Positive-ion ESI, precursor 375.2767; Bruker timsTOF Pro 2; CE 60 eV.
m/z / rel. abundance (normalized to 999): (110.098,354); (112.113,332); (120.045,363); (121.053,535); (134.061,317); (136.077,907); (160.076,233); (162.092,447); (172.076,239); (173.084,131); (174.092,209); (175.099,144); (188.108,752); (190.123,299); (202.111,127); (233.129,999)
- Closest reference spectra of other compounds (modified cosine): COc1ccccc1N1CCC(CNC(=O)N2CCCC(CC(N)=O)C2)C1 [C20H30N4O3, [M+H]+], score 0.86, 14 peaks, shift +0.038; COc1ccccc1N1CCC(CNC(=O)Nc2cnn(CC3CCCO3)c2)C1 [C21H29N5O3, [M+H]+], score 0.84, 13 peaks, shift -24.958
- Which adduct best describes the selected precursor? [M+H]+
- What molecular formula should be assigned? C21H34N4O2
- Give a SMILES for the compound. COc1ccccc1N1CCC(CNC(=O)N(C)CC2CCCN(C)C2)C1
